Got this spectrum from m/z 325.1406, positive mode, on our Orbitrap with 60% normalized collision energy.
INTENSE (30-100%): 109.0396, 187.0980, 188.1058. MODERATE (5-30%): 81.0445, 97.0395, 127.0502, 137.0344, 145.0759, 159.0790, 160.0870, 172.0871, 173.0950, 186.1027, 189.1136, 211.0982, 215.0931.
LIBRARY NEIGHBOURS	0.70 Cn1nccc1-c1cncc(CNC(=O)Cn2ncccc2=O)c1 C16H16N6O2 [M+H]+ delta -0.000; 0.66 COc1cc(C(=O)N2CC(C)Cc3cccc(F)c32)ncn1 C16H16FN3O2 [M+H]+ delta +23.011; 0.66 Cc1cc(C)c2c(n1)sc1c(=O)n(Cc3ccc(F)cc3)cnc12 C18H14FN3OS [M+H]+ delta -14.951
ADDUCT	[M+H]+
CANDIDATE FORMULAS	C16H16N6O2 (-0.5 ppm), C14H25ClO6 (-2.0 ppm), C11H19F3N6S (-3.3 ppm), C13H22F2N2O3S (+4.3 ppm); 27 CHNOPSFCl formulas within 5 ppm
FORMULA	C16H16N6O2
SMILES	c1nn(C)cc1-c1cc(CNC(=O)Cn2ncccc2=O)ccn1
